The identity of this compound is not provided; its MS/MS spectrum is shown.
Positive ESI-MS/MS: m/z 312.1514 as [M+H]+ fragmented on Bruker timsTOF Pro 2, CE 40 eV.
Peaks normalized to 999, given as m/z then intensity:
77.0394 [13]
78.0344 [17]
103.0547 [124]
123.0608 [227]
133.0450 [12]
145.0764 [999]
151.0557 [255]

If [M+H]+ is correct, the neutral compound is 312.1514 - 1.0073 = 311.1441 Da.
Formula: C18H18FN3O, +2.4 ppm, RDBE 11 (one of 28 candidates at 10 ppm).
Can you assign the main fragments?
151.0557 C9H8FO+, loss of C9H11N3
145.0764 C9H9N2+, loss of C9H10FNO
123.0608 C8H8F+, loss of C10H11N3O
103.0547 C8H7+, loss of C10H12FN3O
Which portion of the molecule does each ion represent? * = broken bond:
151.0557 *C1CCOc2ccc(F)cc21
145.0764 *C(C)c1cn2ccccc2n1
Pretty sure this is CC(NC1CCOc2ccc(F)cc21)c1cn2ccccc2n1 - formula checks out as C18H18FN3O.
